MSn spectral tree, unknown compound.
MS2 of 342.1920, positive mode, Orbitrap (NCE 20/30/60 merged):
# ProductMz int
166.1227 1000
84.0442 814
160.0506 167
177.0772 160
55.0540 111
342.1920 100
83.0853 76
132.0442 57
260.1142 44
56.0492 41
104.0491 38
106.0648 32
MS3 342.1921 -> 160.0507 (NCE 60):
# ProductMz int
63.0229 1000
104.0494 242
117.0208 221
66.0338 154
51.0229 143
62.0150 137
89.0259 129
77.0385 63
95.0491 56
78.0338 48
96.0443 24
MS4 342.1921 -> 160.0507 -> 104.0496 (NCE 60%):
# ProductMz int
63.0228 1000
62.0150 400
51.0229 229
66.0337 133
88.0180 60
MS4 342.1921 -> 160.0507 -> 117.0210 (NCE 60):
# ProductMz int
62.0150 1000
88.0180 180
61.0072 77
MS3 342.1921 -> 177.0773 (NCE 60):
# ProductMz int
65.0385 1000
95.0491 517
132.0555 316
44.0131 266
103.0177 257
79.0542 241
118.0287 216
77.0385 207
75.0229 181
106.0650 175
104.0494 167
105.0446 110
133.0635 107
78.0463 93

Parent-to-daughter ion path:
C18H24N5O2+ -(C10H18N2O)-> C8H6N3O+ -(CN2O)-> C7H6N+
C18H24N5O2+ -(C10H18N2O)-> C8H6N3O+ -(CH3N2)-> C7H3NO+
C18H24N5O2+ -(C10H15NO)-> C8H9N4O+
- Ionized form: [M+H]+
- Write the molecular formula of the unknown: C18H23N5O2
- Putative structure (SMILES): C1CCC(N2CC(NC(=O)c3ccc4c(c3)nnn4C)CC2=O)CC1
- Can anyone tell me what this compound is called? N-(1-cyclohexyl-5-oxopyrrolidin-3-yl)-1-methyl-1H-1,2,3-benzotriazole-5-carboxamide
